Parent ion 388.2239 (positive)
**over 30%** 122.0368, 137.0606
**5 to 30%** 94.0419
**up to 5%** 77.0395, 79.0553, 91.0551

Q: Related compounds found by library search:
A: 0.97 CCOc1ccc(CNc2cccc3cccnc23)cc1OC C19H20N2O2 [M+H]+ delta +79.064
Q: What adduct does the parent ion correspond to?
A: [M+H]+
Q: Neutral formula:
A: C21H29N3O4
Q: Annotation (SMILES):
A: CCOc1ccc(CN2CCC(OC)(c3nc(C4CC4)no3)CC2)cc1OC
Q: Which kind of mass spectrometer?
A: Bruker timsTOF Pro 2
Q: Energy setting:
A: 60 eV
Q: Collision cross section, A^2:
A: 204.5
